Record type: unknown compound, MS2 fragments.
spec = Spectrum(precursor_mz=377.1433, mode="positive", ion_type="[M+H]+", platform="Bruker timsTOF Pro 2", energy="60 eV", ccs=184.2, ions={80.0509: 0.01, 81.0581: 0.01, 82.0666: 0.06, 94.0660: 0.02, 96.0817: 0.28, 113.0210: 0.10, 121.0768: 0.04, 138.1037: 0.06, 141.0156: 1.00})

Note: [M+H]+ assumed; M = 377.1433 - 1.0073 = 376.1360 Da.
113 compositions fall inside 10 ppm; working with C18H18F2N4O3 (+3.5 ppm; RDBE 11).
Major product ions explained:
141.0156 C7H3F2O+, loss of C11H16N4O2
113.0210 C6H3F2+, loss of C12H16N4O3
96.0817 C6H10N+, loss of C12H9F2N3O3
Bond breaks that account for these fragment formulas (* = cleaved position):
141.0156 *C(=O)c1ccc(F)cc1F
113.0210 *c1ccc(F)cc1F
96.0817 *N1CCC2CCC21*
The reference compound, Cc1nnc(C23CCC2CCN3C(=O)CNC(=O)c2ccc(F)cc2F)o1, has the formula C18H18F2N4O3.
